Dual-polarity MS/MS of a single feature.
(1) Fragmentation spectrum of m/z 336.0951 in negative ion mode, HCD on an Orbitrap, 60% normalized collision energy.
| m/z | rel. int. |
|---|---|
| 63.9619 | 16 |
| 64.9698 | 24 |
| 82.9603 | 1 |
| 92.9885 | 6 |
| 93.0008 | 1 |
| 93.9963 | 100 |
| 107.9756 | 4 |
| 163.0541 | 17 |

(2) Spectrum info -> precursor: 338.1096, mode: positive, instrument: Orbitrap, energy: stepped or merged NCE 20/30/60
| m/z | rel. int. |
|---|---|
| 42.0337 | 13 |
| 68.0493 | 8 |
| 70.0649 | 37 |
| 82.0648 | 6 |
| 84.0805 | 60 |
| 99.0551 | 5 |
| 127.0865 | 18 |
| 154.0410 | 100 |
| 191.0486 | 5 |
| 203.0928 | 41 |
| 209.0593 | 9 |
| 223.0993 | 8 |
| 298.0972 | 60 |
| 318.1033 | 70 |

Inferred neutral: 337.1024 from 336.0951 as [M-H]-, 337.1023 from 338.1096 as [M+H]+
1. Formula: C11H17F2N5O3S
2. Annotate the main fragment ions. from the [M+H]+ precursor, 318.1033 C11H17FN5O3S+, 298.0972 C11H16N5O3S+, 203.0928 C10H11N4O+, 154.0410 C6H5FN3O+, 70.0649 C4H8N+
3. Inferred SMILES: CNS(=O)(=O)C1CCN(C(=O)Nc2cnn(C)c2C(F)F)C1
4. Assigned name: N-[5-(difluoromethyl)-1-methyl-1H-pyrazol-4-yl]-3-(methylsulfamoyl)pyrrolidine-1-carboxamide
